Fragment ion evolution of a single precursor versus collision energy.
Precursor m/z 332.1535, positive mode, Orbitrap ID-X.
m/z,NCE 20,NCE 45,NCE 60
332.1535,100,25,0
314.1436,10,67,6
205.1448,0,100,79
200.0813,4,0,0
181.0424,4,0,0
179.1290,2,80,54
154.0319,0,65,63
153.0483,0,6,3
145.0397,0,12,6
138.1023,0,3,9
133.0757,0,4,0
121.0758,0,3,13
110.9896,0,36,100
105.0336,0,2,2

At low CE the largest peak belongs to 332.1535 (C16H22N5OS+); by high CE, 110.9896 (C5H3OS+) is largest.
Q: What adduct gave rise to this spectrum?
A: [M+H]+
Q: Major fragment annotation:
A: 314.1436 C16H20N5S+; 205.1448 C11H17N4+; 179.1290 C9H15N4+; 154.0319 C7H8NOS+; 121.0758 C7H9N2+; 110.9896 C5H3OS+
Q: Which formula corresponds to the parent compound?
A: C16H21N5OS
Q: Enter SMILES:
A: Cc1nc(NCCNC(=O)c2cccs2)cc(N2CCCC2)n1
